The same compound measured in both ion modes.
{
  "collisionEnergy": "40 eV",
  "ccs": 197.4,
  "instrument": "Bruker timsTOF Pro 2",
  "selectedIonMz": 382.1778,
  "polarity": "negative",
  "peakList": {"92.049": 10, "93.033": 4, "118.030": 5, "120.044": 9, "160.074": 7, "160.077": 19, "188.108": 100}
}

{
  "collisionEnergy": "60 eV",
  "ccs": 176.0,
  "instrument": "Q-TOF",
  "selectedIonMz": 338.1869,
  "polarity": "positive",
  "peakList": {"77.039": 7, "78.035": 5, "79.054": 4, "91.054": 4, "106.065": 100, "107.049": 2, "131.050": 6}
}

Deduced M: 337.1796 from 382.1778 as [M+HCOO]-, 337.1796 from 338.1869 as [M+H]+.
1. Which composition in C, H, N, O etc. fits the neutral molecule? C20H23N3O2
2. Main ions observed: from the [M+HCOO]- precursor, 188.108 C12H14NO-, 160.077 C10H10NO-, 120.044 C7H6NO-, 118.030 C7H4NO-, 92.049 C6H6N-
3. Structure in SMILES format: C(CNC(=O)NC1CC2(CCC2)Oc2ccccc21)c1ccncc1
